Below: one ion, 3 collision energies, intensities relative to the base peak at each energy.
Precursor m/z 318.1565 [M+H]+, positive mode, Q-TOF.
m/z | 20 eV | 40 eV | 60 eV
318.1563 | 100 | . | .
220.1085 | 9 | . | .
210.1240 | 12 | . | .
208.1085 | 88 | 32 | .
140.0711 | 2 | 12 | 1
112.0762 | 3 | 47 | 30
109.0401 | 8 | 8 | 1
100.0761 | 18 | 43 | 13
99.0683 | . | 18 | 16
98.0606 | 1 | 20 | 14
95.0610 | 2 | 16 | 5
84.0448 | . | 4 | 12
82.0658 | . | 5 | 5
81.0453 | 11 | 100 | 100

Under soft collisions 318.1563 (C15H20N5O3+) leads; under hard collisions 81.0453 (C4H5N2+) leads.
1. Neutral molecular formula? C15H19N5O3
2. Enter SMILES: CC1OCCN(C(=O)Cn2cccn2)C1c1nc(C2CC2)no1
